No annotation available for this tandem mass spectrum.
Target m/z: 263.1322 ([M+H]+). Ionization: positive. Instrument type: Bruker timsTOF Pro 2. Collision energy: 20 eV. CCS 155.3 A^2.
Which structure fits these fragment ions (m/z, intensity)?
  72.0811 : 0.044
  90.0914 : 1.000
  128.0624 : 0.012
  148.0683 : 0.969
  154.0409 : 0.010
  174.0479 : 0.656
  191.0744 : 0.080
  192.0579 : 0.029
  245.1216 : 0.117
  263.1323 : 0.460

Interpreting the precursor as [M+H]+ gives M = 263.1322 - 1.0073, i.e. 262.1249 Da.
Taking C10H16F2N4O2 from the 13 candidates at 10 ppm (+3.0 ppm error, RDBE 4).
How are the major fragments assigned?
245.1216 C10H15F2N4O+, loss of water (H2O)
191.0744 C6H9F2N4O+, loss of C4H8O
174.0479 C6H6F2N3O+, loss of C4H11NO
148.0683 C5H8F2N3+, loss of C5H9NO2
90.0914 C4H12NO+, loss of C6H5F2N3O
72.0811 C4H10N+, loss of C6H7F2N3O2
Substructures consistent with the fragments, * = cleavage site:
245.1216 *CC(CC)NC(=O)Nc1ccn(CC(F)F)n1
191.0744 *NC(=O)Nc1ccn(CC(F)F)n1
174.0479 *C(=O)Nc1ccn(CC(F)F)n1
148.0683 *Nc1ccn(CC(F)F)n1
Solution: 1-[1-(2,2-difluoroethyl)-1H-pyrazol-3-yl]-3-[(2S)-1-hydroxybutan-2-yl]urea (C10H16F2N4O2), SMILES CCC(CO)NC(=O)Nc1ccn(CC(F)F)n1.
